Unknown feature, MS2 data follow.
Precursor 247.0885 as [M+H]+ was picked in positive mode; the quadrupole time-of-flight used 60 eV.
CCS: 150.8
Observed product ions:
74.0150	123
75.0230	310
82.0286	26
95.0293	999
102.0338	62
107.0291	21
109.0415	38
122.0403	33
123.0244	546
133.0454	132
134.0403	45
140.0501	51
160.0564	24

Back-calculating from [M+H]+, 247.0885 - 1.0073 yields a neutral mass of 246.0812 Da.
Accurate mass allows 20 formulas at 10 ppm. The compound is C13H11FN2O2 (+3.1 ppm, 9 rings plus double bonds).
Product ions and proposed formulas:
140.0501 C7H7FNO+, loss of C6H5NO
123.0244 C7H4FO+, loss of C6H8N2O
122.0403 C7H5FN+, loss of C6H7NO2
102.0338 C7H4N+, loss of C6H8FNO2
95.0293 C6H4F+, loss of C7H8N2O2
75.0230 C6H3+, loss of C7H9FN2O2
74.0150 C6H2+, loss of C7H10FN2O2
Annotation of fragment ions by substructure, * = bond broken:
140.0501 *NC(=O)c1ccccc1F
123.0244 *C(=O)c1ccccc1F
95.0293 *c1ccccc1F
75.0230 *c1ccccc1*
Compound: c1(OC)ccc(NC(=O)c2ccccc2F)cn1; Formula: C13H11FN2O2
Positional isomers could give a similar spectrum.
